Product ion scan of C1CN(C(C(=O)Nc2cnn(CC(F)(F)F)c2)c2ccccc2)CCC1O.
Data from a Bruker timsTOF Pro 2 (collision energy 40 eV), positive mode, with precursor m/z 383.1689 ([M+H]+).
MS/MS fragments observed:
{"moz": [91.0549,102.0923,176.0442,190.1238,254.0911,282.0859],
 "ab": [0.05,0.07,0.10,0.66,1.00,0.09],
 "label": ["","C5H12NO+","C6H5F3N3+","","C12H11F3N3+","C13H11F3N3O+"]}
